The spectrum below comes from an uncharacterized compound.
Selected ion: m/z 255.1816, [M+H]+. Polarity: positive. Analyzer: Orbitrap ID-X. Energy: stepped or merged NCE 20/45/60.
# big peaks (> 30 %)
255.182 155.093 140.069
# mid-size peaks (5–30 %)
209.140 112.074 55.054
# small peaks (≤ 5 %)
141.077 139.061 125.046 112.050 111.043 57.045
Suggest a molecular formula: C12H22N4O2
Which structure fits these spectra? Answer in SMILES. CCCCC(CO)Nc1nc(NC)ncc1OC
Common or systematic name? Interferon receptor agonist
